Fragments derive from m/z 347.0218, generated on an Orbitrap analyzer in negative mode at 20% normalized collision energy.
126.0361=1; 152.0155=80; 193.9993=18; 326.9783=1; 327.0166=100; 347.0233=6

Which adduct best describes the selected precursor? [M-H]-. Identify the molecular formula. C14H9ClF4N2O2. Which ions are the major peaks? 327.0166 C14H7ClF3N2O2-; 193.9993 C7H4ClF3N-; 152.0155 C7H3FNO2-. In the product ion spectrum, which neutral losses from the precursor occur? FH (hydrogen fluoride) to 327.0166. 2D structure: O=C(Nc1ccc(Cl)c(C(F)(F)F)c1)Nc1ccc(O)cc1F.
